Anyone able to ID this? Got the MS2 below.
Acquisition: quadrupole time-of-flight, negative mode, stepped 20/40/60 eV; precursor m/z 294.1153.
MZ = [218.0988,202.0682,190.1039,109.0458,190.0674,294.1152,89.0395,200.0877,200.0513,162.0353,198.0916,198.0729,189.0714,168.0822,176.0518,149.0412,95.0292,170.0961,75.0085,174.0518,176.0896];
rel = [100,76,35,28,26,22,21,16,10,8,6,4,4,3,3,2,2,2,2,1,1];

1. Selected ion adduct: [M-H]-
2. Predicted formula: C15H18FNO4
3. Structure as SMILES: COCC1(C(=O)O)CCCN1C(=O)c1cccc(F)c1C
4. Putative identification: 1-(3-fluoro-2-methylbenzoyl)-2-(methoxymethyl)pyrrolidine-2-carboxylic acid
